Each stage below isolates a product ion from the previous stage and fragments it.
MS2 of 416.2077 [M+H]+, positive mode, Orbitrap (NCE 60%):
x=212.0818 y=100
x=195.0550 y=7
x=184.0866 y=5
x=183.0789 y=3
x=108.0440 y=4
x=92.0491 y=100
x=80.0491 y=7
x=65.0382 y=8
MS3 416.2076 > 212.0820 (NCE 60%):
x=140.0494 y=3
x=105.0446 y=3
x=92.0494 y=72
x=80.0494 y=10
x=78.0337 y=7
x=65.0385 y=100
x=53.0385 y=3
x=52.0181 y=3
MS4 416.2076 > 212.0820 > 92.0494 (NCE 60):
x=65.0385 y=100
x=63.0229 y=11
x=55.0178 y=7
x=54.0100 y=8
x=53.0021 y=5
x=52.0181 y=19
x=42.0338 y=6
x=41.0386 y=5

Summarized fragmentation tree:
C24H26N5O2+ -(C12H16N2O)-> C12H10N3O+ -(C6H4N2O)-> C6H6N+
1. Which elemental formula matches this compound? C24H25N5O2
2. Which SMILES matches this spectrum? CC(=O)N1CC(C)(C)c2ccc(NC(=O)c3cccnc3NCc3ccncc3)cc21
